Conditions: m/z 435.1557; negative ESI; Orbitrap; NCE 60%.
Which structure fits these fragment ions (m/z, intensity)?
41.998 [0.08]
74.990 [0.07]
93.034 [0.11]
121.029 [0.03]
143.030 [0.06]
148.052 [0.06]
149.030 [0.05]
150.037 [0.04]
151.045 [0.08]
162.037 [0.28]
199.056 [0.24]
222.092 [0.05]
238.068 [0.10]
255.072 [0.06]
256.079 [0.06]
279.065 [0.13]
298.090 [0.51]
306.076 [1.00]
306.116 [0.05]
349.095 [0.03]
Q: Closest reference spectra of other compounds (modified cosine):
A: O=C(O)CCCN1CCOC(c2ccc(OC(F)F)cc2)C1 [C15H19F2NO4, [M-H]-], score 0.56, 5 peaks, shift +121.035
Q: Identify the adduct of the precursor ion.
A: [M-H]-
Q: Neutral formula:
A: C22H26F2N2O3S
Q: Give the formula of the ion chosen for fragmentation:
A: C22H25F2N2O3S-
Q: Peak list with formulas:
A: 298.090 C17H16NO2S-, 41.998 CNO-
Q: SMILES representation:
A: c1cc(C(c2c(NC(C)=O)sc3c2CCCC3)N2CCOCC2)ccc1OC(F)F
